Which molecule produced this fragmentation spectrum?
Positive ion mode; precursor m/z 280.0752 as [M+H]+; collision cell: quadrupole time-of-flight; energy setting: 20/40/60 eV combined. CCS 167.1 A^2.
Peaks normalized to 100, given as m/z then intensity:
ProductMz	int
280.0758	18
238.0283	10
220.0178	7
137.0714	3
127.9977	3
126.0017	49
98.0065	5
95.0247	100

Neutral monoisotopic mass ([M+H]+): 280.0752 - 1.0073 = 279.0679 Da
At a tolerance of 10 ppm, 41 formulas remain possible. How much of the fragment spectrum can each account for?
C12H13N3O3S +0.6 ppm, 98%
C10H15FNO5P +2.6 ppm, 100%
C9H11F2N3O5 +4.5 ppm, 100%
C8H13N3O8 -8.4 ppm, 100%
Candidates C12H13N3O3S and C8H13N3O8 share identical fragment coverage; final call C12H13N3O3S (+0.6 ppm, RDBE 8).
Working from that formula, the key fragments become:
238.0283 C9H8N3O3S+, loss of propene (C3H6)
220.0178 C9H6N3O2S+, loss of C3H8O
126.0017 C5H4NOS+, loss of C7H10N2O2
98.0065 C4H4NS+, loss of C8H10N2O3
95.0247 C4H3N2O+, loss of C8H11NO2S
Correct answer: c1cnn(CCC)c1C(=O)Nc1cc(C(=O)O)cs1 with formula C12H13N3O3S
